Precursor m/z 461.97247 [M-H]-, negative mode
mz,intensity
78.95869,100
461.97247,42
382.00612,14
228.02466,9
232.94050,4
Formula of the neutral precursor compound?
C15H9ClF6NO5P
Composition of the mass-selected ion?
C15H8ClF6NO5P-
Formula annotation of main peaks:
382.00612 C14H7F6NO3P-; 228.02466 C8H4F6N-; 78.95869 O3P-
What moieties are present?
amide; phosphate; benzene ring; trifluoromethyl; aryl chloride
Top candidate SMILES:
O=P(O)(O)Oc1ccc(Cl)cc1C(=O)Nc1cc(C(F)(F)F)cc(C(F)(F)F)c1
Which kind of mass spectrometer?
Orbitrap ID-X, MSn scans merged into one pseudo-MS2
Collision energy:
merged NCE 20/30/40/60
